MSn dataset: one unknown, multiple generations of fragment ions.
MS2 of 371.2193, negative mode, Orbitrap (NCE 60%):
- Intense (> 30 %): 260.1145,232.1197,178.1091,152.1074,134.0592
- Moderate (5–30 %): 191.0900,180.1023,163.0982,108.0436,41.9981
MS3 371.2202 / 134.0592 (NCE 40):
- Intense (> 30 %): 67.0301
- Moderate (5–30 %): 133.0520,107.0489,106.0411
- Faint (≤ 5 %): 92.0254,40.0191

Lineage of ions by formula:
C19H27N6O2-, minus C13H21N2O2 gives C6H6N4-
Name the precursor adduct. [M-H]-. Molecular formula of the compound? C19H28N6O2. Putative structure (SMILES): C1CCCCC1N1CC(C(=O)Nc2cnc(N3CCNCC3)nc2)CC1=O.
